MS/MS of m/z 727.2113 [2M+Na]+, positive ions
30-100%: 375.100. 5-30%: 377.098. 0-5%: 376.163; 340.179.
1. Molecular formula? C16H18ClFN4O2
2. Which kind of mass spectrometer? Bruker timsTOF Pro 2
3. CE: 20 eV
4. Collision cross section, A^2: 249.7
